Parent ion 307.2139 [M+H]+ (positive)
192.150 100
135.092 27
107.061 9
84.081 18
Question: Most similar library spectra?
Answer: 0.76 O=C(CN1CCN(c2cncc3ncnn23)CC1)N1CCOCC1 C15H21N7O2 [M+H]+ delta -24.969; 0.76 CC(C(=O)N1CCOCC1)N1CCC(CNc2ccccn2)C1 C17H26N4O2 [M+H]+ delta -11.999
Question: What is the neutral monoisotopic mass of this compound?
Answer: 306.2056
Question: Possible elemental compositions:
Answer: C16H26N4O2 (+3.4 ppm), C11H27ClN8 (+6.2 ppm), C21H26N2 (-9.7 ppm); 12 CHNOPSFCl formulas within 10 ppm
Question: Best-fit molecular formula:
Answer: C16H26N4O2
Question: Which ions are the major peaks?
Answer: 192.150 C11H18N3+; 135.092 C8H11N2+; 84.081 C5H10N+
Question: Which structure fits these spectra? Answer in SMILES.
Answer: O1CCN(C(=O)C(C)N2CCC(c3cnn(C)c3)CC2)CC1
Question: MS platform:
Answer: Bruker timsTOF Pro 2
Question: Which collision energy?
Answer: 40 eV
Question: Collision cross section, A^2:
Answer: 179.3
